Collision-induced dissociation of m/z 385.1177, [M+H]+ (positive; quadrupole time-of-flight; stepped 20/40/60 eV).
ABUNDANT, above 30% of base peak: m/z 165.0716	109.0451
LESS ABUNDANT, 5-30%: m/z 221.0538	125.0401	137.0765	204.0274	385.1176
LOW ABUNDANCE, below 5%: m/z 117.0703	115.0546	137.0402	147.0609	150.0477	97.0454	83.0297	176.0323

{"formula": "C18H16F4N2O3", "fragments": "221.0538 C8H8F3N2O2+, 125.0401 C7H6FO+, 109.0451 C7H6F+", "smiles": "O=C(NC1CCCOc2ccc(F)cc21)c1ccc(OCC(F)(F)F)nc1"}
